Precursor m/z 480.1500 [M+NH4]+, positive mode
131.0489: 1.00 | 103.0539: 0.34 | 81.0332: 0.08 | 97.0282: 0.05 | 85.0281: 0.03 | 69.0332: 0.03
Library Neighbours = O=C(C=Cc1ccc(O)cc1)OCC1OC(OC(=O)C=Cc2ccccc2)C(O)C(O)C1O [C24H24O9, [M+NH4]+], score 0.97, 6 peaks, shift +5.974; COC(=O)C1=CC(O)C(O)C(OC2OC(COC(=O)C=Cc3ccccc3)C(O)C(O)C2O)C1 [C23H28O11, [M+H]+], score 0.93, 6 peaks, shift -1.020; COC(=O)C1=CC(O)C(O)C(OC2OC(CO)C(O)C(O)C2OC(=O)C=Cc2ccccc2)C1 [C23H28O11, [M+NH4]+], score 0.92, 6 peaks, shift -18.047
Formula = C22H22O11
Fragments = 131.0489 C9H7O+, 103.0539 C8H7+, 81.0332 C5H5O+
Smiles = O=C(C=Cc1ccccc1)OCC1OC(OC(=O)c2cc(O)c(O)c(O)c2)C(O)C(O)C1O
Name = 1-O-Galloyl-6-O-cinnamoylglucose
Instrument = Orbitrap ID-X
Collision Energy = NCE 60
